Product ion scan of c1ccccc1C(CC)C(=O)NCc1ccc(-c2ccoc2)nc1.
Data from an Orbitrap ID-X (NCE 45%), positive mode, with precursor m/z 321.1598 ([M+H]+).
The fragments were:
91.0540 35 C7H7+
119.0854 12 C9H11+
130.0651 8 C9H8N+
158.0600 100 C10H8NO+
159.0678 6 C10H9NO+
173.0710 22 C10H9N2O+
175.0866 31 C10H11N2O+
321.1597 44 C20H21N2O2+
